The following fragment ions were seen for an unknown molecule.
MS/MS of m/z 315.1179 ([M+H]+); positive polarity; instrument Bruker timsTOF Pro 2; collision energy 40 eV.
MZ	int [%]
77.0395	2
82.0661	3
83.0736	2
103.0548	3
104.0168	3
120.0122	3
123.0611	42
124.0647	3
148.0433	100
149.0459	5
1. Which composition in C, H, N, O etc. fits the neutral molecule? C14H19FN2O3S
2. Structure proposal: Cc1ccc(CNC(=O)CN2CCS(=O)(=O)CC2)cc1F
